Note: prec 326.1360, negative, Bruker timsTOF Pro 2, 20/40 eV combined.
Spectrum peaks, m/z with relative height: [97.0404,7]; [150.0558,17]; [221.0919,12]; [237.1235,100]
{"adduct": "[M+HCOO]-", "formula": "C13H19N3O4", "groups": "amide, methoxy, urea, benzene ring", "smiles": "COc1ccc(OC)c(CNC(=O)C(C)NC(N)=O)c1", "name": "2-(carbamoylamino)-N-[(2,5-dimethoxyphenyl)methyl]propanamide"}
